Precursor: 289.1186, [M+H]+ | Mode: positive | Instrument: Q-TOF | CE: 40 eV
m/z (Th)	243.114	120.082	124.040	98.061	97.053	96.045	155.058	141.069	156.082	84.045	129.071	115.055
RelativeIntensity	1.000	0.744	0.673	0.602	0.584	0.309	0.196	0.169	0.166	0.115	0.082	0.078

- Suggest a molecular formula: C15H16N2O4
- Candidate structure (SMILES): Cc1nc(C)c(C(=O)NC(Cc2ccccc2)C(=O)O)o1
- Proper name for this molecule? (2R)-2-[(2,4-dimethyl-1,3-oxazol-5-yl)formamido]-3-phenylpropanoic acid
